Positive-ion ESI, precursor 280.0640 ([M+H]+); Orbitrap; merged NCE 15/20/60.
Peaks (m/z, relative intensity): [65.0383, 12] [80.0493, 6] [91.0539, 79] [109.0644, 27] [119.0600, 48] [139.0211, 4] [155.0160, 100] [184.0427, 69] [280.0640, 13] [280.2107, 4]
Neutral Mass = 279.0565
Precursor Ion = C13H14NO4S+
Fragments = 184.0427 C8H10NO2S+, 155.0160 C7H7O2S+, 91.0539 C7H7+, 80.0493 C5H6N+, 65.0383 C5H5+
Formula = C13H13NO4S
Rdbe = 8
Groups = sulfonamide, carbamate, benzene ring, alkyne
Smiles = C#CC1CCN(S(=O)(=O)c2ccc(C)cc2)C(=O)O1
